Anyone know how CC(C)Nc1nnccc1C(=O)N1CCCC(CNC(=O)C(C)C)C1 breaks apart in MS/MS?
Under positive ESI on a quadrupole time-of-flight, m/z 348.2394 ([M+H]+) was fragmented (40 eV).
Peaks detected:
84.0814 : 3 (C5H10N+)
96.0562 : 3 (C4H6N3+)
96.0817 : 19 (C6H10N+)
98.0972 : 8 (C6H12N+)
113.1085 : 5 (C6H13N2+)
122.0354 : 5 (C5H4N3O+)
124.0513 : 19 (C5H6N3O+)
164.0825 : 9 (C8H10N3O+)
166.0983 : 6 (C8H12N3O+)
185.1653 : 9 (C10H21N2O+)
218.1404 : 4 (C11H16N5+)
219.1250 : 14 (C11H15N4O+)
236.1512 : 100 (C11H18N5O+)
278.1980 : 7 (C14H24N5O+)
306.1934 : 35 (C15H24N5O2+)
348.2408 : 10 (C18H30N5O2+)
